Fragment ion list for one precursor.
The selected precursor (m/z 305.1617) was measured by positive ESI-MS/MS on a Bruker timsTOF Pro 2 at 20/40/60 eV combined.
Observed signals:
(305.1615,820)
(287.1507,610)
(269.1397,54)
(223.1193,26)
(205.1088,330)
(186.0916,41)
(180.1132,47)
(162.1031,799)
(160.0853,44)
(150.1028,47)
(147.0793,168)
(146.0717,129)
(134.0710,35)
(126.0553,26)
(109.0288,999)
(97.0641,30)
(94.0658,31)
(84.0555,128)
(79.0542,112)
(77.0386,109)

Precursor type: [M+H]+. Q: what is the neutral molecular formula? C15H20N4O3. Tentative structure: Cc1ccc(C(=O)NCC2CC(c3nncn3C)CC2O)o1. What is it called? N-{[(1R,2R,4S)-2-hydroxy-4-(4-methyl-4H-1,2,4-triazol-3-yl)cyclopentyl]methyl}-5-methylfuran-2-carboxamide.
